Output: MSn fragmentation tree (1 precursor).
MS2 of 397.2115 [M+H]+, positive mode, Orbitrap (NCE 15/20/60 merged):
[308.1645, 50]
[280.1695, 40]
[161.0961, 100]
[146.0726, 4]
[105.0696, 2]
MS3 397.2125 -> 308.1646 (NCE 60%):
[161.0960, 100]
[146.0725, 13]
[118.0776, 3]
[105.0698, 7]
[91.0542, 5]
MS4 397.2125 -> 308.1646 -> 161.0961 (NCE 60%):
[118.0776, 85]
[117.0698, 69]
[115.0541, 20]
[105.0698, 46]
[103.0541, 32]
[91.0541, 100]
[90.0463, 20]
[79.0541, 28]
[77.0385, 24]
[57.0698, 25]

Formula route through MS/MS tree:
C23H29N2O4+ -(C3H7NO2)-> C20H22NO2+ -(C9H9NO)-> C11H13O+
formula: C23H28N2O4
smiles: COC(=O)CNC(=O)C(Cc1ccccc1)NC(=O)c1ccc(C(C)(C)C)cc1
